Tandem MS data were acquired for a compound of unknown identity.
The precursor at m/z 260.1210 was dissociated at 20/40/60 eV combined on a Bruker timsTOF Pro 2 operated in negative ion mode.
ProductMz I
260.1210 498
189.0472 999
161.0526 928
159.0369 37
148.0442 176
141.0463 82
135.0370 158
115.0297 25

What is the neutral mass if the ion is [M-H]-? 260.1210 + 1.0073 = 261.1283 Da.
Got 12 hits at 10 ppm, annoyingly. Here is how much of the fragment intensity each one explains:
C6H18ClF2N7 +1.0 ppm, 42%
C14H16FN3O +2.1 ppm, 99%
C12H21FNO2P -4.3 ppm, 7%
C7H13F2N9 +8.0 ppm, 57%
C9H19N5O2S +8.9 ppm, 47%
The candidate C14H16FN3O wins on explained fragment intensity; error +2.1 ppm, RDBE 8.
Identify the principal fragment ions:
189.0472 C10H6FN2O-, loss of pyrrolidine (C4H9N)
161.0526 C9H6FN2-, loss of C5H9NO
148.0442 C8H5FN2-, loss of C6H10NO
141.0463 C9H5N2-, loss of C5H10FNO
135.0370 C7H4FN2-, loss of C7H11NO
Conclusion: 3-(4-fluoro-1H-1,3-benzodiazol-2-yl)-1-(pyrrolidin-1-yl)propan-1-one, C14H16FN3O, O=C(CCc1nc2c(F)cccc2[nH]1)N1CCCC1.
